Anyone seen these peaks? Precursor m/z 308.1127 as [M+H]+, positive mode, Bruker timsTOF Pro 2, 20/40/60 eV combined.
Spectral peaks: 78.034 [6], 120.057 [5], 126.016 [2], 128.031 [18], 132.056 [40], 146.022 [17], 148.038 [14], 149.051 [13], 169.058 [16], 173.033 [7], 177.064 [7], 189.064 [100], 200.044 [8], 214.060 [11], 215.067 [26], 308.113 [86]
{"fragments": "189.064 C8H8F3N2+; 132.056 C7H6N3+; 128.031 C6H4F2N+", "formula": "C14H12F3N5", "smiles": "CN(Cc1nnc2ccccn12)c1ncccc1C(F)(F)F"}
